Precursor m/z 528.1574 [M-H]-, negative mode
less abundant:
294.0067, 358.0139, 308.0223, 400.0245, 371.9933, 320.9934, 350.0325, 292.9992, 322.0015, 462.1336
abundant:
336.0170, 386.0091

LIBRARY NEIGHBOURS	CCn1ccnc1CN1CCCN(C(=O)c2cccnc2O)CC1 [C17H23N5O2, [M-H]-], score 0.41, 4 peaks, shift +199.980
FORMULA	C26H29Cl2N5O3
PRECURSOR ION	C26H28Cl2N5O3-
FRAGMENTS	462.1336 C24H21ClN5O3-; 336.0170 C17H7ClN3O3-
CLASS	Aminoquinolines and derivatives
GROUPS	methoxy, tertiary amine, aniline nitrogen, nitrile, benzene ring, pyridine, piperazine
SMILES	COc1cc(Nc2c(C#N)cnc3cc(OCCCN4CCN(C)CC4)c(OC)cc23)c(Cl)cc1Cl
NAME	Bosutinib
INSTRUMENT	Orbitrap ID-X
COLLISION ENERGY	NCE 45%
